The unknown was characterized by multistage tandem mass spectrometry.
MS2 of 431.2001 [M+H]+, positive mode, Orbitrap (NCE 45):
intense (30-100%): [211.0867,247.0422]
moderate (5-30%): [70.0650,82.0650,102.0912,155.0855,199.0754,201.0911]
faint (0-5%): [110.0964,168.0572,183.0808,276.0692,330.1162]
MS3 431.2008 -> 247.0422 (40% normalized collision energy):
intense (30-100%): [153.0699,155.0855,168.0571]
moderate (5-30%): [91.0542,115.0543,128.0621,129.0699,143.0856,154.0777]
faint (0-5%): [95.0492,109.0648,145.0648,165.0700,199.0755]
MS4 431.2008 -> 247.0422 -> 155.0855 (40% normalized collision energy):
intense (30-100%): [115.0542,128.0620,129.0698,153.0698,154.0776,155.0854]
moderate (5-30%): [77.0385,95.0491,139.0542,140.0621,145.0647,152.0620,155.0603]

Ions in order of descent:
C23H31N2O4S+ -(C10H20N2O)-> C13H11O3S+ -(CO3S)-> C12H11+
Give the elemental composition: C23H30N2O4S. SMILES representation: c1cc(S(=O)(=O)N2CCC(N3CCC(OC)C3)CC2)ccc1Oc1cccc(C)c1.
